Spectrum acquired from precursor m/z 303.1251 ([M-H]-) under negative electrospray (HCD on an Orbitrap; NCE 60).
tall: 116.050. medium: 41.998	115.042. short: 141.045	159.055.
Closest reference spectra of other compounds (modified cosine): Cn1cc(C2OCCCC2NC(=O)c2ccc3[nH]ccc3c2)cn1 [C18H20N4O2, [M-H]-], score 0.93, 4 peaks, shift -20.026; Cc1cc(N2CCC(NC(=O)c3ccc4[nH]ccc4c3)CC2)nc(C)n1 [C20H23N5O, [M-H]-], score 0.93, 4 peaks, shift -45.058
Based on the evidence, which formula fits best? C18H16N4O
Any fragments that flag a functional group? 41.998 = cyanate
Proposed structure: Cn1cnc2cc(CNC(=O)c3ccc4cc[nH]c4c3)ccc21
Which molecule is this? N-[(1-METHYL-1H-1,3-BENZODIAZOL-5-YL)METHYL]-1H-INDOLE-6-CARBOXAMIDE
